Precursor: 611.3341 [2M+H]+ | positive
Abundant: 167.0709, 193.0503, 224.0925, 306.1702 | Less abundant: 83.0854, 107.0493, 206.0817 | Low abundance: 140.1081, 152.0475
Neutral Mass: 305.1627
Formula: C17H23NO4
Fragments: 306.1702 C17H24NO4+, 224.0925 C11H14NO4+, 206.0817 C11H12NO3+, 193.0503 C10H9O4+, 167.0709 C9H11O3+, 140.1081 C8H14NO+, 107.0493 C7H7O+, 83.0854 C6H11+
Smiles: C1CCC(N(C)C(=O)c2cc(OC)c3c(c2)OCCO3)CC1
Instrument: Bruker timsTOF Pro 2
Collision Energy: 60 eV
Ccs: 246.2
